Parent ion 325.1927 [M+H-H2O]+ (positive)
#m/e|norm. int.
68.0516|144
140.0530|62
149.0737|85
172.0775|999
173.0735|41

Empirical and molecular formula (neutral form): C20H26N2O3. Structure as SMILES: CCn1cc(C(=O)N2CCCC2C2COCCC2O)c2ccccc21. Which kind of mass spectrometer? Bruker timsTOF Pro 2. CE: 40 eV. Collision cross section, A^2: 178.6.
